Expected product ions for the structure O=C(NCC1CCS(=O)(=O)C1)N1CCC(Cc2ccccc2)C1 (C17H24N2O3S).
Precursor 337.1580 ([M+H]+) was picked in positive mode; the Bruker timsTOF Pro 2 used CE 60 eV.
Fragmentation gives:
strong (>30%): 117.071 91.055
medium (5-30%): 145.103 143.086 130.079 128.063 115.055 105.071 103.056
Ion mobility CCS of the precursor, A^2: 182.0
